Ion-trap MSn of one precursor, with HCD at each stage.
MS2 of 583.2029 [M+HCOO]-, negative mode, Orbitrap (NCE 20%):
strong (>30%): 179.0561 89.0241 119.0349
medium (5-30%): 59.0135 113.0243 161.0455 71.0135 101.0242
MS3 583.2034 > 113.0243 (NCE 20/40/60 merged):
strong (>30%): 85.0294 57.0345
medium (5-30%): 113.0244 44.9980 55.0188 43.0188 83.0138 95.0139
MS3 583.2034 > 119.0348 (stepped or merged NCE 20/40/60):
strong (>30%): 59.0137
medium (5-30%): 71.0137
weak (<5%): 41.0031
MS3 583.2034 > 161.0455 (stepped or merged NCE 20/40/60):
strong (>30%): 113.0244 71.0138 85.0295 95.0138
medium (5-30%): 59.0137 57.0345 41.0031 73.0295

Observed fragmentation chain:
C27H35O14- -(C22H30O11)-> C5H5O3-
C27H35O14- -(C23H28O10)-> C4H7O4-
C27H35O14- -(C21H26O9)-> C6H9O5-
Formula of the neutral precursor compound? C26H34O12
Best-matching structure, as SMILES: COc1ccc(C(OC2OC(CO)C(O)C(O)C2O)C(CO)Oc2ccc(C=CCO)cc2OC)cc1O
